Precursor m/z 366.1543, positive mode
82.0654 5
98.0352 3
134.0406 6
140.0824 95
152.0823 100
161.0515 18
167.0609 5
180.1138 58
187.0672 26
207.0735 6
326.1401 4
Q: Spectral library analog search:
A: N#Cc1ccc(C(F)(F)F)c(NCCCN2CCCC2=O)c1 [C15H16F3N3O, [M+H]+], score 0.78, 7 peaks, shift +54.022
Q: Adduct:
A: [M+H]+
Q: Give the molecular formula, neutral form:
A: C17H18F3N5O
Q: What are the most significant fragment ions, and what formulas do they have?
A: 326.1401 C17H17FN5O+, 180.1138 C9H14N3O+, 161.0515 C9H6FN2+, 152.0823 C7H10N3O+, 140.0824 C6H10N3O+
Q: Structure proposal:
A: N#Cc1ccc(C(F)(F)F)c(NCCCn2nc3n(c2=O)CCCC3)c1
Q: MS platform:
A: Bruker timsTOF Pro 2
Q: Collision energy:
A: 40 eV
Q: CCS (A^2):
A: 182.0
